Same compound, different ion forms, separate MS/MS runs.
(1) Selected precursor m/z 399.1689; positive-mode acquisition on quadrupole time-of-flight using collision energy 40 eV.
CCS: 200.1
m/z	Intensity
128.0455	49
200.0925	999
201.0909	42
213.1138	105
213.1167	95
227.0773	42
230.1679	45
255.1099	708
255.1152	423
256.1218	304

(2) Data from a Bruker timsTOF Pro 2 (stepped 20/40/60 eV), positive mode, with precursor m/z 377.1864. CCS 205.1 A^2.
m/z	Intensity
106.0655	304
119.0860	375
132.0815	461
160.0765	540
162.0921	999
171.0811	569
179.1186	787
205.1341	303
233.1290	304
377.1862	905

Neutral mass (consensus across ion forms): 376.1797 from 399.1689 as [M+Na]+; 376.1791 from 377.1864 as [M+H]+
Formula: C23H24N2O3
Fragments: from the [M+Na]+ precursor, 255.1099 C13H16N2NaO2+, 227.0773 C11H12N2NaO2+, 201.0909 C13H13O2+, 200.0925 C10H13N2NaO+, 128.0455 C7H7NNa+
Smiles: CC(Oc1cccc2ccccc12)C(=O)Nc1ccc(CC(=O)N(C)C)cc1
